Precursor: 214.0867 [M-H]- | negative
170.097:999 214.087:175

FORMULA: C13H13NO2
FRAGMENTS: 170.097 C12H12N-
SMILES: CCc1c(C)nc2ccccc2c1C(=O)O
INSTRUMENT: Orbitrap ID-X
COLLISION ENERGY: 15% (normalized)
